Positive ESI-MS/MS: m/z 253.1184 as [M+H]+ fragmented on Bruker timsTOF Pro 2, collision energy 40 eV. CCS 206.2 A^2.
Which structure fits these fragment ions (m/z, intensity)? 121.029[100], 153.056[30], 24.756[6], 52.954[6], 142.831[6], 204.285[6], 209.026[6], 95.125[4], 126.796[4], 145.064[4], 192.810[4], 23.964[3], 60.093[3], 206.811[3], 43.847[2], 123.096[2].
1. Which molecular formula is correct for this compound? C12H16N2O4
2. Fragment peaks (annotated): 153.056 C8H9O3+; 121.029 C7H5O2+
3. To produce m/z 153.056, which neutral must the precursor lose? C4H8N2O
4. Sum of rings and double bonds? 6
5. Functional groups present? ester; methoxy; urea; furan
6. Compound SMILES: COC(=O)c1cc(CNC(=O)N2CCC2)oc1C
